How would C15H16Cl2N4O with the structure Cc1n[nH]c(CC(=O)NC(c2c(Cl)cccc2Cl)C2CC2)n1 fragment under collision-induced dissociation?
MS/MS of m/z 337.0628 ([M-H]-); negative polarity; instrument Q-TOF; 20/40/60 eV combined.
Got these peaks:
peak_list = [(94.042, 2, "C4H4N3-"), (96.057, 31, "C4H6N3-"), (121.052, 21, "C5H5N4-"), (122.036, 8, "C5H4N3O-"), (144.962, 13, "C6H3Cl2-"), (191.094, 27, "C9H11N4O-"), (301.087, 6, "C15H14ClN4O-"), (337.063, 100, "C15H15Cl2N4O-")]
CCS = 178.7
